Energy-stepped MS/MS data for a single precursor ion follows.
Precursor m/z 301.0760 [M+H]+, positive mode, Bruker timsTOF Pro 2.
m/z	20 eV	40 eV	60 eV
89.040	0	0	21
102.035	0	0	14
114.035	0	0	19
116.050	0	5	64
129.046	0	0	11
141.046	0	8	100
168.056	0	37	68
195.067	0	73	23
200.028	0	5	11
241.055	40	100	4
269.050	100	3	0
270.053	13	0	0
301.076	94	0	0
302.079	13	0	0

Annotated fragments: 269.050 C13H9N4OS+, 241.055 C12H9N4S+, 195.067 C11H7N4+. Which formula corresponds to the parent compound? C14H12N4O2S. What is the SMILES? COC(=O)CSc1ncnc2c1cnn2-c1ccccc1. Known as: methyl 2-({1-phenyl-1H-pyrazolo[3,4-d]pyrimidin-4-yl}sulfanyl)acetate.
